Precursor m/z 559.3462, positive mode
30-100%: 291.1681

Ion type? [2M+Na]+
Monoisotopic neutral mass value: 268.1787
Formula: C14H24N2O3
Main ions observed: 291.1681 C14H24N2NaO3+
Instrument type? Bruker timsTOF Pro 2
Collision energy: 40 eV
CCS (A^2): 232.1
